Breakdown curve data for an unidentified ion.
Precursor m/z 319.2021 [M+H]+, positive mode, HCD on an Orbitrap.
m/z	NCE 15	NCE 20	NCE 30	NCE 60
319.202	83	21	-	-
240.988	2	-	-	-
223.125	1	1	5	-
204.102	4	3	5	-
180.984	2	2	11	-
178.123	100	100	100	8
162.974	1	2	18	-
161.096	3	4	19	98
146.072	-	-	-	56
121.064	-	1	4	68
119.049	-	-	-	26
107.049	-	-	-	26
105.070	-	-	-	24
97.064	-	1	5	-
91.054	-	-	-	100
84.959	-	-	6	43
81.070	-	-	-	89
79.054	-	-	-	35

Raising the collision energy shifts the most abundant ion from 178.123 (C11H16NO+) to 91.054 (C7H7+).
For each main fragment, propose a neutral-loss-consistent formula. 178.123 C11H16NO+, 161.096 C11H13O+, 146.072 C10H10O+, 121.064 C8H9O+, 119.049 C8H7O+, 107.049 C7H7O+, 105.070 C8H9+, 91.054 C7H7+. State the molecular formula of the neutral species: C18H26N2O3. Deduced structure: COc1ccccc1C1CCN(C(=O)NC2CCC(O)CC2)C1.
